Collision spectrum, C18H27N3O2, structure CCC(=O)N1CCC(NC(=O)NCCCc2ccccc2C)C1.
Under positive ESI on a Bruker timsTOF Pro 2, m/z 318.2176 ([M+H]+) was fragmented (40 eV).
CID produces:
68.049 22 C4H6N+
70.065 549 C4H8N+
87.092 999 C4H11N2+
105.070 482 C8H9+
113.071 156 C5H9N2O+
125.108 21 C7H13N2+
126.092 57 C7H12NO+
131.086 54 C10H11+
133.101 69 C10H13+
143.118 358 C7H15N2O+
150.128 61 C10H16N+
169.097 21 C8H13N2O2+
Collision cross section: 174.3
